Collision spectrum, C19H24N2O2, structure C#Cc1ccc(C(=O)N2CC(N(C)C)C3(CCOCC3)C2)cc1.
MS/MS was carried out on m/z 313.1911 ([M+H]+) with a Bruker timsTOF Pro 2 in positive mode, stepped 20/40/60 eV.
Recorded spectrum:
[75.0238, 8] = C6H3+; [101.0392, 53] = C8H5+; [129.0348, 100] = C9H5O+; [215.1187, 10] = C13H15N2O+; [268.1339, 35] = C17H18NO2+; [313.1915, 91] = C19H25N2O2+
